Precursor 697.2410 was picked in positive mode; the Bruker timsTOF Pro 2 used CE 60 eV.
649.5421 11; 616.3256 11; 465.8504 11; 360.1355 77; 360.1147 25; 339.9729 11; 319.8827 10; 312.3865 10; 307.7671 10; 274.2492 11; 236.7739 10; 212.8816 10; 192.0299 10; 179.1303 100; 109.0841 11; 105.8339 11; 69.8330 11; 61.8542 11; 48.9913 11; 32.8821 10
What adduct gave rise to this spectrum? [2M+Na]+
What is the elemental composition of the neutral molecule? C19H19N3OS
Precursor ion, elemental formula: C38H38N6NaO2S2+
Equivalents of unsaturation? 12
Structural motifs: amide; thioether; benzene ring; imidazole
Structure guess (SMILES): CSCc1nc2ccccc2n1CC(=O)N1Cc2ccccc2C1
